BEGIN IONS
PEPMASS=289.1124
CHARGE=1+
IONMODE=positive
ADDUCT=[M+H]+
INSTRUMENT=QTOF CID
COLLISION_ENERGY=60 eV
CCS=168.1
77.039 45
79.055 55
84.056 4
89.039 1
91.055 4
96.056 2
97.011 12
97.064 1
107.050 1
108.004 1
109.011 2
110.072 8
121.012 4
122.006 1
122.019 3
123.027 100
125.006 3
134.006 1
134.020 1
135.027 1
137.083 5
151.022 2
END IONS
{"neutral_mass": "288.1045", "precursor_ion": "C14H17N4OS+", "fragments": "137.083 C6H9N4+; 123.027 C7H7S+; 122.019 C7H6S+; 121.012 C7H5S+; 110.072 C5H8N3+; 97.011 C5H5S+; 84.056 C3H6N3+", "formula": "C14H16N4OS", "rdbe": "9", "groups": "amide, thiophene", "smiles": "Cc1nnc2n1CCN(C(=O)c1sccc1C1CC1)C2", "name": "7-(3-cyclopropylthiophene-2-carbonyl)-3-methyl-5H,6H,7H,8H-[1,2,4]triazolo[4,3-a]pyrazine"}
